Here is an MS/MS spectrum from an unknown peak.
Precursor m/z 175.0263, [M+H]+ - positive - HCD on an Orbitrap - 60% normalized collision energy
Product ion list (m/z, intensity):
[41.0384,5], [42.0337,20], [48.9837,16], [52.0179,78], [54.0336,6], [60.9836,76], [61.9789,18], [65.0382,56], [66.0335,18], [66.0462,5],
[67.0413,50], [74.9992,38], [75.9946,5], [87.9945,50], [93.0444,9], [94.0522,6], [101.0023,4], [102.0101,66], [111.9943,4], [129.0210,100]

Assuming [M+H]+, what neutral mass results? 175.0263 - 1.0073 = 174.0190 Da.
Accurate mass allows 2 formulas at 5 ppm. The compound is C6H7ClN2O2 (-3.3 ppm, 4 rings plus double bonds).
Explained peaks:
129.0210 C5H6ClN2+, loss of formic acid (or H2O + CO) (CH2O2)
111.9943 C5H3ClN+, loss of CH5NO2
94.0522 C5H6N2+, loss of CH2ClO2
93.0444 C5H5N2+, loss of CH3ClO2
66.0335 C4H4N+, loss of C2H4ClNO2
Explained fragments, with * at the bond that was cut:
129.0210 *Cn1cc(Cl)c(C)n1
94.0522 *Cn1cc(*)c(C)n1
93.0444 *Cn1cc(*)c(C)n1
The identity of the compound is Clc1cn(CC(=O)O)nc1C, formula C6H7ClN2O2.
